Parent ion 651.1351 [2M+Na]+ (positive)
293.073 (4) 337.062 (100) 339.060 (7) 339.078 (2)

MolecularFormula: C16H14N2O3S. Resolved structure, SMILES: Cc1csc(COC(=O)c2nc(C)oc2-c2ccccc2)n1. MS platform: Bruker timsTOF Pro 2. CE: 40 eV. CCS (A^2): 245.9.
